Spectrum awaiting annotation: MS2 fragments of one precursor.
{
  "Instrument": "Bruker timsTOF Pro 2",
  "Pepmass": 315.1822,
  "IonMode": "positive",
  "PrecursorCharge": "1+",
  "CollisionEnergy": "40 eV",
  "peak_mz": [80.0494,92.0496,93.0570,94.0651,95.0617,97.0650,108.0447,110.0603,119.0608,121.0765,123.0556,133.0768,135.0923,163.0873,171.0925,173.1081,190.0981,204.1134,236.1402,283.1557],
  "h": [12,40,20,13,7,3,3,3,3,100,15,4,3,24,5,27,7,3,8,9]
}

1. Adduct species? [M+H]+
2. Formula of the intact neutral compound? C17H22N4O2
3. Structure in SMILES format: c1cccnc1CN1CCC(OC)(c2nc(C3CC3)no2)CC1
